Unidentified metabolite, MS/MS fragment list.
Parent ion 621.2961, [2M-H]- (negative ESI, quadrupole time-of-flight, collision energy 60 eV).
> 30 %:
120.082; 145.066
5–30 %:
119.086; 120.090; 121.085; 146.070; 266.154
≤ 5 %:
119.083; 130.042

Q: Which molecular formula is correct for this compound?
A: C19H21NO3
Q: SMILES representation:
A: CCc1ccccc1CC(=O)Nc1cccc(C(C)C(=O)O)c1
